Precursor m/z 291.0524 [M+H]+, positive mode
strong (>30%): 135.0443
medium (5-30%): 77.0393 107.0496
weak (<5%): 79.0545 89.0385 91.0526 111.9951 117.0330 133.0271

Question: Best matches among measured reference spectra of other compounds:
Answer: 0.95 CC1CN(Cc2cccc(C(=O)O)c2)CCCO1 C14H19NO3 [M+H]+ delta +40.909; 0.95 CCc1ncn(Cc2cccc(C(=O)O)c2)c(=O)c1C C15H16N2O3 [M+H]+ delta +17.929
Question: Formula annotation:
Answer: C14H11ClN2O3
Question: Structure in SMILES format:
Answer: O=C(O)c1cccc(CNC(=O)c2ccc(Cl)cn2)c1
Question: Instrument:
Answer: Bruker timsTOF Pro 2
Question: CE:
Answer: 40 eV
Question: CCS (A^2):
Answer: 170.0
